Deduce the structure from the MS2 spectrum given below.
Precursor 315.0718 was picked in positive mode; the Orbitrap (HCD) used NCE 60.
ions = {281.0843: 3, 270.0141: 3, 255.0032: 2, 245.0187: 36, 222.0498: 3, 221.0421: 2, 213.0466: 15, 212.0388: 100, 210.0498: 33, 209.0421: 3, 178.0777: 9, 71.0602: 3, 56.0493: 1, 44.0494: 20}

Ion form [M+H]+; neutral M computed as 315.0718 - 1.0073 = 314.0645.
At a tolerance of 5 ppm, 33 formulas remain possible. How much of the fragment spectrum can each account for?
C17H15ClN2S +0.2 ppm, 100%
C12H12F2N4O2S -1.2 ppm, 100%
C7H13ClF2N8S +1.5 ppm, 100%
C13H16FN2O2PS -2.8 ppm, 96%
Parsimony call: C17H15ClN2S (+0.2 ppm, RDBE 11) beats C12H12F2N4O2S, which covers the fragments equally but needs more heteroatom kinds.
Fragment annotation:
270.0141 C15H9ClNS+, loss of C2H7N
245.0187 C14H10ClS+, loss of C3H6N2
222.0498 C15H10S+, loss of C2H6ClN2
213.0466 C14H10Cl+, loss of C3H6N2S
212.0388 C14H9Cl+, loss of C3H7N2S
210.0498 C14H10S+, loss of C3H6ClN2
178.0777 C14H10+, loss of C3H6ClN2S
44.0494 C2H6N+, loss of C15H10ClNS
Each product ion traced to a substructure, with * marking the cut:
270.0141 *N=C(*)C1c2ccccc2CSc2ccc(Cl)cc21
245.0187 *C1c2ccccc2CSc2ccc(Cl)cc21
210.0498 *c1ccc2c(c1)C(*)c1ccccc1CS2
Conclusion: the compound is c12ccc(Cl)cc1C(C1=NCCN1)c1ccccc1CS2, formula C17H15ClN2S.
